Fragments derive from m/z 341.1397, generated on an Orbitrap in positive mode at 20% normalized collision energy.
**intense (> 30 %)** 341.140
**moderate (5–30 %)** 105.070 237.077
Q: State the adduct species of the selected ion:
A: [M+H]+
Q: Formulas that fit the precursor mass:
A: C21H16N4O (0.0 ppm), C11H25N4O4PS (-2.9 ppm), C12H22ClFN4O4 (+3.1 ppm), C20H20O5 (+4.0 ppm); 31 CHNOPSFCl formulas within 5 ppm
Q: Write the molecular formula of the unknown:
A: C21H16N4O
Q: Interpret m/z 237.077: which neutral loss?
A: C8H8
Q: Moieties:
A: benzene ring, furan, imidazole
Q: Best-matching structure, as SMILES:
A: c1ccc(CCn2c(-c3ccco3)nc3nc4ccccc4nc32)cc1
